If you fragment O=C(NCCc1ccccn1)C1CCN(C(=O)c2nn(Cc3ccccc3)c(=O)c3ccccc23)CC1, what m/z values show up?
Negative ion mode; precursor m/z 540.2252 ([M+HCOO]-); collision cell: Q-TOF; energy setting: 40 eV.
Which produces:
235.087,1.000 285.112,0.390 390.168,0.369 102.034,0.310 389.161,0.285 494.220,0.094 132.046,0.091
